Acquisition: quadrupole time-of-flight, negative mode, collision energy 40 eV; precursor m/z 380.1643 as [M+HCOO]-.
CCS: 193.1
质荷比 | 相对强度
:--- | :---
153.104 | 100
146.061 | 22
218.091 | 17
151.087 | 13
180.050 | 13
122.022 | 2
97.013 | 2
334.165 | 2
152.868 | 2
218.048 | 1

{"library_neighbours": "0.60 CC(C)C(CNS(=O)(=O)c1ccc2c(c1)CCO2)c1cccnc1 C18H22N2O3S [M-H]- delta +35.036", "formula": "C17H25N3O2S", "precursor_ion": "C18H26N3O4S-", "fragments": "180.050 C9H10NOS-; 153.104 C8H13N2O-; 151.087 C8H11N2O-", "smiles": "CCC(NC(=O)N1CCCC2C(=O)N(C)CC21)c1csc(C)c1", "name": "(4aR,7aS)-6-methyl-N-[1-(5-methylthiophen-3-yl)propyl]-5-oxo-octahydro-1H-pyrrolo[3,4-b]pyridine-1-carboxamide"}
